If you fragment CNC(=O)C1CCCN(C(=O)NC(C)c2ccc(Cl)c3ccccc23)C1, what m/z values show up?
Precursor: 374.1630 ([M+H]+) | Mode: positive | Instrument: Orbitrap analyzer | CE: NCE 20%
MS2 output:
169.0971 / 74, 185.0265 / 3, 186.1237 / 91, 189.0465 / 100
